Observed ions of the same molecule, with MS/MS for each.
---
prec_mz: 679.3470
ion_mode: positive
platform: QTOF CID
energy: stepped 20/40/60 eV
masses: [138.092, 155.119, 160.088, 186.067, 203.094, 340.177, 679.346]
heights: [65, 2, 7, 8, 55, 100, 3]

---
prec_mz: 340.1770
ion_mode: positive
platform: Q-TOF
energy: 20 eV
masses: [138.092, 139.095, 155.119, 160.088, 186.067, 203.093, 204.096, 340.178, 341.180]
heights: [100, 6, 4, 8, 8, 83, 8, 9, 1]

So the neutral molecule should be 339.1699 from 679.3470 as [2M+H]+; 339.1697 from 340.1770 as [M+H]+.
1. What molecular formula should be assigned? C18H21N5O2
2. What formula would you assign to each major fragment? from the [M+H]+ precursor, 203.093 C10H11N4O+, 186.067 C10H8N3O+, 160.088 C9H10N3+, 155.119 C8H15N2O+, 138.092 C8H12NO+
3. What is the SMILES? C1CCCC2NC(=O)CC12NC(=O)Nc1cnn(-c2ccccc2)c1
